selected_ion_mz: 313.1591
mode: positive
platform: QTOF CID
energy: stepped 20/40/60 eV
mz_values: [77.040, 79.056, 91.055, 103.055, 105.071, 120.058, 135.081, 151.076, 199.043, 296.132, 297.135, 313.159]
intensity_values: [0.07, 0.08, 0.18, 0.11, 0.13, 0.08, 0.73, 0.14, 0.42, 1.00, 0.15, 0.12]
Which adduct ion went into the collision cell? [M+H]+
Which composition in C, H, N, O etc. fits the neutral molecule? C15H24N2O3S
Top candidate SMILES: COc1cc(C)c(S(=O)(=O)N2CCC(CN)CC2)cc1C
Name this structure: 1-[1-(4-methoxy-2,5-dimethylbenzenesulfonyl)piperidin-4-yl]methanamine
